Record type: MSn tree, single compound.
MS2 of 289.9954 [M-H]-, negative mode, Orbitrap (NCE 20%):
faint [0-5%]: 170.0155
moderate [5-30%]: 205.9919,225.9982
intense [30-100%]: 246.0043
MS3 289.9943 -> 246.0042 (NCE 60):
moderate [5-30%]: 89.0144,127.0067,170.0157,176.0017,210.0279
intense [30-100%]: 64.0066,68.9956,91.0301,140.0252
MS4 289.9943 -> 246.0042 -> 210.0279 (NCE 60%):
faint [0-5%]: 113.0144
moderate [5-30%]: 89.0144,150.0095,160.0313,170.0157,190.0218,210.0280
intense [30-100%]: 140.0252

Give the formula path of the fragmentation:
C10H4ClF3N3O2- -(CO2)-> C9H4ClF3N3- -(ClH)-> C9H3F3N3-
- Neutral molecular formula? C10H5ClF3N3O2
- SMILES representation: O=C(O)c1cnn(-c2ncccc2Cl)c1C(F)(F)F
- Name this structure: 1-(3-chloropyridin-2-yl)-5-(trifluoromethyl)-1H-pyrazole-4-carboxylic acid
